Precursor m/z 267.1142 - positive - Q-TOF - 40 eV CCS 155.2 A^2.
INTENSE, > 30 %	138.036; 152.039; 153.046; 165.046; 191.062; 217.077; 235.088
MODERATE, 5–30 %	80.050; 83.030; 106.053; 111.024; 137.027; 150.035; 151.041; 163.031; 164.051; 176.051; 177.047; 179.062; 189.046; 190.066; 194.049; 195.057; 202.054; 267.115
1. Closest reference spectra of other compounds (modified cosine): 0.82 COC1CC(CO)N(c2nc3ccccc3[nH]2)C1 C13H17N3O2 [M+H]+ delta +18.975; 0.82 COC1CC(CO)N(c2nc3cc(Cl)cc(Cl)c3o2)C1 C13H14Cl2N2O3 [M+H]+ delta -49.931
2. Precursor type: [M+H]+
3. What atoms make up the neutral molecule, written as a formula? C13H15FN2O3
4. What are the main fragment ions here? 235.088 C12H12FN2O2+, 217.077 C12H10FN2O+, 191.062 C10H8FN2O+, 177.047 C9H6FN2O+, 165.046 C8H6FN2O+, 153.046 C7H6FN2O+, 152.039 C7H5FN2O+, 138.036 C7H5FNO+
5. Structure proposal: COCC1CC(O)CN1c1nc2c(F)cccc2o1
